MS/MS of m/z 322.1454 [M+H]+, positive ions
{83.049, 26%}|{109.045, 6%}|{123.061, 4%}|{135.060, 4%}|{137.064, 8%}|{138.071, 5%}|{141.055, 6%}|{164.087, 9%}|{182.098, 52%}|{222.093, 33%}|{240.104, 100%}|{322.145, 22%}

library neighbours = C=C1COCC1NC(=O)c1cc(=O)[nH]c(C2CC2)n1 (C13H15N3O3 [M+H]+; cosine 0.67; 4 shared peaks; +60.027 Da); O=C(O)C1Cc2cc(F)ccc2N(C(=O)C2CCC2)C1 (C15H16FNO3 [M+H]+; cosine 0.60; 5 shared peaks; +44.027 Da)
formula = C17H20FNO4
fragments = 240.104 C12H15FNO3+; 222.093 C12H13FNO2+; 182.098 C10H13FNO+; 164.087 C10H11FN+; 138.071 C8H9FN+; 137.064 C8H8FN+; 109.045 C7H6F+; 83.049 C5H7O+
smiles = O=C(OCC(=O)N1CCOC(c2ccc(F)cc2)C1)C1CCC1
instrument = Bruker timsTOF Pro 2
collision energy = 20/40/60 eV combined
ccs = 179.0
